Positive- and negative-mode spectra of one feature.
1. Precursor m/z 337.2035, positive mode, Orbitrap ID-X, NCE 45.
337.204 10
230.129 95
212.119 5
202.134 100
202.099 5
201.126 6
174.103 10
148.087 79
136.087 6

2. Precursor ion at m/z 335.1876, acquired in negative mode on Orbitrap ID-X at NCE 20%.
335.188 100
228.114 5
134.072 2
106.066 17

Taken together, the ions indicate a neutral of 336.1962 from 337.2035 as [M+H]+, 336.1949 from 335.1876 as [M-H]-.
Identify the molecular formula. C20H24N4O. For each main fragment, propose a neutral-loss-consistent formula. from the [M+H]+ precursor, 230.129 C13H16N3O+; 212.119 C13H14N3+; 202.134 C12H16N3+; 174.103 C10H12N3+; 136.087 C7H10N3+. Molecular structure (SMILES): Cc1cccc(NC(=O)C2CCN(c3ccc(C4CC4)nn3)CC2)c1.
